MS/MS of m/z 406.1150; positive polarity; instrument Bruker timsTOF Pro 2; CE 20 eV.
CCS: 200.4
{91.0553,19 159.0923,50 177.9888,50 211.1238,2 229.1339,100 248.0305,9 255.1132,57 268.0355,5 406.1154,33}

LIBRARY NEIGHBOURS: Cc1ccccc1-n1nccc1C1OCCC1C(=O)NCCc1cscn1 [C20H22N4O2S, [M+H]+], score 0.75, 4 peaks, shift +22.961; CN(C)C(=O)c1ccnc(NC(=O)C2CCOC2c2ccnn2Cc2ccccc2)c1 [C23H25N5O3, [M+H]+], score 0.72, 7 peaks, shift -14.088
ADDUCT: [M+H]+
FORMULA: C18H17F2N5O2S
PRECURSOR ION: C18H18F2N5O2S+
FRAGMENTS: 255.1132 C15H15N2O2+, 229.1339 C14H17N2O+, 177.9888 C4H2F2N3OS+
GROUPS: amide; benzene ring; pyrazole
SMILES: O=C(Nc1nnc(C(F)F)s1)C1CCOC1c1cnn(Cc2ccccc2)c1
